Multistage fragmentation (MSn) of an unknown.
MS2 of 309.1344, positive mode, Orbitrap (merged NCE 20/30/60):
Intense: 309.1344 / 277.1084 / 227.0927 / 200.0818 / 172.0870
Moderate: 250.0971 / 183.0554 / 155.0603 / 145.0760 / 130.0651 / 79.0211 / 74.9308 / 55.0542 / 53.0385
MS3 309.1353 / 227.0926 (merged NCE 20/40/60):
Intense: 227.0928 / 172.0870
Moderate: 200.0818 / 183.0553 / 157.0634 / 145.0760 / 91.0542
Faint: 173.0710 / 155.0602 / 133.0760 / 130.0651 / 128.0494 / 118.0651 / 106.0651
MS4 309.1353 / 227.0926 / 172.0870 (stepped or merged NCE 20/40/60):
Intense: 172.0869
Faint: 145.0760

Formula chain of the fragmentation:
C17H17N4O2+, minus C5H6O gives C12H11N4O+, minus C2HNO gives C10H10N3+
{"adduct": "[M+H]+", "formula": "C17H16N4O2", "smiles": "COCC#CCn1cnc2c(cnn2-c2ccc(C)cc2)c1=O"}
